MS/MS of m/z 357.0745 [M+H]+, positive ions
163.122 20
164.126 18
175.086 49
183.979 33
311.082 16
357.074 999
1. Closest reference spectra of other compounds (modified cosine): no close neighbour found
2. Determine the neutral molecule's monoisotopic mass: 356.0676
3. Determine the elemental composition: C17H13ClN4O3
4. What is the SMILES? Cc1cc(NC(=O)c2cc([N+](=O)[O-])ccc2Cl)n(-c2ccccc2)n1
5. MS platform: Orbitrap ID-X
6. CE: 20% (normalized)
